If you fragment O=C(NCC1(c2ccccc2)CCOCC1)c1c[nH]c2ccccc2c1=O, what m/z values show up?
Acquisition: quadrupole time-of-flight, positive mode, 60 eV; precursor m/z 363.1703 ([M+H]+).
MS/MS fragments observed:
LOW ABUNDANCE (≤ 5 %) | 115.055; 131.086; 141.070; 142.078
LESS ABUNDANT (5–30 %) | 89.040; 91.055; 129.070; 171.056
ABUNDANT (> 30 %) | 116.051; 144.045; 172.040
Ion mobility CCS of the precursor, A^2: 189.8
